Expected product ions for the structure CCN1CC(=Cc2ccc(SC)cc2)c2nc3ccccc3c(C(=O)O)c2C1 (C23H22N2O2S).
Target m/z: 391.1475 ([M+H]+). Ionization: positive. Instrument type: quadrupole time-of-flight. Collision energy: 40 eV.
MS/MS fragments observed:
122.019 (73), 137.042 (999), 180.085 (462), 182.086 (53), 211.063 (99), 253.091 (149), 254.100 (353), 255.104 (259), 257.120 (154), 287.077 (123), 298.088 (136), 299.094 (272), 300.092 (210), 301.100 (105), 302.099 (141), 311.118 (64), 331.065 (82), 346.090 (148), 348.103 (83)
Ion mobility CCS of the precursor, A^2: 202.3
